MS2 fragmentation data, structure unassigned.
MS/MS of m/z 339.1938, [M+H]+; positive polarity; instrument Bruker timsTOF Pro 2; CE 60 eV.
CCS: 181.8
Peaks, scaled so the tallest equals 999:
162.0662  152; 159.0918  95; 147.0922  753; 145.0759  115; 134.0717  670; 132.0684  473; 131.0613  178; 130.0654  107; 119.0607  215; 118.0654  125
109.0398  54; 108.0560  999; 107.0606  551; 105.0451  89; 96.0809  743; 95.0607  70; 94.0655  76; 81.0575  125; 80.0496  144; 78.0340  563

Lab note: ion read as [M+H]+, so M = 339.1938 - 1.0073 = 338.1865 Da.
34 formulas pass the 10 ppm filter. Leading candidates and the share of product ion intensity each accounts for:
C15H23FN6O2 -0.4 ppm, 100%
C16H27N4O2P -1.9 ppm, 100%
C17H27ClN4O -2.4 ppm, 100%
C18H22N6O +3.0 ppm, 100%
C15H26N6OS -7.0 ppm, 100%
Candidate C18H22N6O preferred (+3.0 ppm, RDBE 11); candidates such as C15H23FN6O2 achieve the same coverage only with more heteroatom kinds.
Peak-by-peak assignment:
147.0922 C9H11N2+, loss of C9H12N4O
134.0717 C7H8N3+, loss of C11H15N3O
132.0684 C8H8N2+, loss of C10H15N4O
131.0613 C8H7N2+, loss of C10H16N4O
119.0607 C7H7N2+, loss of C11H16N4O
108.0560 C5H6N3+, loss of C13H17N3O
107.0606 C6H7N2+, loss of C12H16N4O
96.0809 C6H10N+, loss of C12H13N5O
78.0340 C5H4N+, loss of C13H19N5O
Pieces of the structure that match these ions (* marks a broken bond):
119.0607 *C(*)CNc1ccccn1
107.0606 *CNc1ccccn1
96.0809 *CC1CCN(C*)C1
78.0340 *c1ccccn1
Candidate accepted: Cn1cc(-c2cc(CN3CCC(CNc4ccccn4)C3)on2)cn1, C18H22N6O.
